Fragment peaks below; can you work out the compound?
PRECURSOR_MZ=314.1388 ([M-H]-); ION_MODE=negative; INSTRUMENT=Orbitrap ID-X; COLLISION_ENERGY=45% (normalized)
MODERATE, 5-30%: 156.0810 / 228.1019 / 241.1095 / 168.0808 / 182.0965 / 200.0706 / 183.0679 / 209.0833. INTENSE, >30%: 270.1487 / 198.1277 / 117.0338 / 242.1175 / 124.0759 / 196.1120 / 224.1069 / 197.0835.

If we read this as [M-H]-, the neutral should be 314.1388 + 1.0073 = 315.1461 Da.
The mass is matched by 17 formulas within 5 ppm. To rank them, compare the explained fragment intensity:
C18H21NO4 -3.1 ppm, 100%
C11H18FN7O3 +1.8 ppm, 84%
C8H19F2N7O4 -1.8 ppm, 81%
C12H22N5O3P +0.2 ppm, 79%
C18H21NO4 is favoured by the fragmentation data (-3.1 ppm; RDBE 9).
Taking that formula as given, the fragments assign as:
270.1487 C17H20NO2-, loss of carbon dioxide (CO2)
242.1175 C15H16NO2-, loss of C3H4O2
228.1019 C14H14NO2-, loss of C4H6O2
224.1069 C15H14NO-, loss of C3H6O3
198.1277 C14H16N-, loss of C4H4O4
196.1120 C14H14N-, loss of C4H6O4
156.0810 C11H10N-, loss of C7H10O4
What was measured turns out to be c1ccccc1-c1c(O)c(C(=O)OCC)c(C)n(CCC)c1=O, i.e. C18H21NO4.
